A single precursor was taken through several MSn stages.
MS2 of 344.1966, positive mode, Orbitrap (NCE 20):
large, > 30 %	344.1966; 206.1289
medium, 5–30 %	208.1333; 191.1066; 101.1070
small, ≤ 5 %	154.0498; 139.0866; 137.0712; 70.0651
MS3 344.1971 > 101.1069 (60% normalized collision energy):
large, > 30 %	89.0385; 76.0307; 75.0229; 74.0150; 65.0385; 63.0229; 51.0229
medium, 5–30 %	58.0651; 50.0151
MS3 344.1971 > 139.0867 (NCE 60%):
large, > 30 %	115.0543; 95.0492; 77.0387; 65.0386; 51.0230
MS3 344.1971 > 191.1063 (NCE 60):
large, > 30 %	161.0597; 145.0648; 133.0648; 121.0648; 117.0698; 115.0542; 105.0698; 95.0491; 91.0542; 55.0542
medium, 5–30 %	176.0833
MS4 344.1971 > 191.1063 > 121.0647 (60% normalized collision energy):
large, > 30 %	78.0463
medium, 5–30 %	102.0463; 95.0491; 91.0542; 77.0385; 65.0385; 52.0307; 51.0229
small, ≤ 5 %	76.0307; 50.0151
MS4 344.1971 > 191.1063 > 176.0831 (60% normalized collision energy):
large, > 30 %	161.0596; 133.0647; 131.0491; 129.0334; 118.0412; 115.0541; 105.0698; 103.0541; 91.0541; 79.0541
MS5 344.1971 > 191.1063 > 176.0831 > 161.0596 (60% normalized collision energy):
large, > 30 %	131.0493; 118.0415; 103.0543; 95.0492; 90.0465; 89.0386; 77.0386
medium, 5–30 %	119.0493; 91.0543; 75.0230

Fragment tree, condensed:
C19H26N3O3+ -(C12H15NO2)-> C7H11N2O+
C19H26N3O3+ -(C7H11N3O)-> C12H15O2+ -(C4H6O)-> C8H9O+
C19H26N3O3+ -(C7H11N3O)-> C12H15O2+ -(CH3)-> C11H12O2+ -(CH3)-> C10H9O2+
Adduct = [M+H]+
Formula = C19H25N3O3
Smiles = O(C)c1cc(OC)ccc1C1CCCN1Cc1n[nH]c2c1COCC2
